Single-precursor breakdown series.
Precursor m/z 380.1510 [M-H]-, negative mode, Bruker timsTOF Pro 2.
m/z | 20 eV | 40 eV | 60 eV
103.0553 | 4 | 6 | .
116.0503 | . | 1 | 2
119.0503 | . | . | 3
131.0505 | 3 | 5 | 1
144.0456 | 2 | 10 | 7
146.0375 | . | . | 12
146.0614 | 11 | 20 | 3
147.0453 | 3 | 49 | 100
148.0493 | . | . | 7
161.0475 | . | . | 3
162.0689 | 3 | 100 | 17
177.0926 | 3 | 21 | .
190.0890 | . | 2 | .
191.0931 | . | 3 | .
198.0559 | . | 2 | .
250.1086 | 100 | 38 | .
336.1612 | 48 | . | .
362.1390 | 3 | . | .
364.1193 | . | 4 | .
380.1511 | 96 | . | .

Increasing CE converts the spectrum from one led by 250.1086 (C13H16NO4-) to one led by 147.0453 (C9H7O2-).
{"fragments": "336.1612 C21H22NO3-, 250.1086 C13H16NO4-, 177.0926 C11H13O2-, 162.0689 C10H10O2-, 147.0453 C9H7O2-, 146.0614 C9H8NO-, 146.0375 C9H6O2-, 144.0456 C9H6NO-", "formula": "C22H23NO5", "smiles": "COc1cc2c(cc1OC)C(CC(=O)O)N(C(=O)C1Cc3ccccc31)CC2"}
